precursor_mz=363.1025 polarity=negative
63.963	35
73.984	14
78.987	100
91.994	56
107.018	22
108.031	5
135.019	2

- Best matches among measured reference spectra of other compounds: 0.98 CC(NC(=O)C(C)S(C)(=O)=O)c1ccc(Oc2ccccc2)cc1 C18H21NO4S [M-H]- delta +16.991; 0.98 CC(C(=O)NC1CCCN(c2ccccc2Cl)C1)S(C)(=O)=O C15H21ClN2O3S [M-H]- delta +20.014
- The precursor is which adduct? [M-H]-
- Mass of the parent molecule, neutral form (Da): 364.1093
- Proposed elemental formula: C17H20N2O5S
- Neutral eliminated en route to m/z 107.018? C14H12N2O3
- Which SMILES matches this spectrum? COc1cc(C)ccc1Oc1ccc(NC(=O)C(C)S(C)(=O)=O)cn1
- Which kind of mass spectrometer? Bruker timsTOF Pro 2
- Collision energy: 60 eV
- CCS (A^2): 194.6
